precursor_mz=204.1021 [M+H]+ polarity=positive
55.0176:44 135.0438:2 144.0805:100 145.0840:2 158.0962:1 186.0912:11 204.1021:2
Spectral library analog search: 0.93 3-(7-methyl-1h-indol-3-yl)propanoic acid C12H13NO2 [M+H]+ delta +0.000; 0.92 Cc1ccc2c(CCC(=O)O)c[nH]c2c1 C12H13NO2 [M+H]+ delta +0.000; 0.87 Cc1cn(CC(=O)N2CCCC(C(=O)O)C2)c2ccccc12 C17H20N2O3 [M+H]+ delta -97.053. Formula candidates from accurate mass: C12H13NO2 (+1.0 ppm), C5H13N7S (-2.4 ppm), C9H14FNO3 (-4.7 ppm). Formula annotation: C12H13NO2. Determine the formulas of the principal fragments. 186.0912 C12H12NO+, 144.0805 C10H10N+, 55.0176 C3H3O+. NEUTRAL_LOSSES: H2O (water) to 186.0912; C2H4O2 (acetic acid) to 144.0805. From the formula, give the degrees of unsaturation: 7. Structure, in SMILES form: Cc1cccc2[nH]cc(CCC(=O)O)c12. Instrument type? Orbitrap ID-X. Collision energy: NCE 30%.
